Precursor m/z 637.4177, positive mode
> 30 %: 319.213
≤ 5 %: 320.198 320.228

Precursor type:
[2M+H]+
Chemical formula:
C17H26N4O2
Give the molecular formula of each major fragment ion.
319.213 C17H27N4O2+
Rings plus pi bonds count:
7
Annotation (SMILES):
CCN(C(=O)N1CCCN(C(=O)c2ccncc2)CC1)C(C)C
Assigned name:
N-ethyl-N-(propan-2-yl)-4-(pyridine-4-carbonyl)-1,4-diazepane-1-carboxamide
Instrument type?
Bruker timsTOF Pro 2
CE:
20 eV
CCS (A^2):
259.4
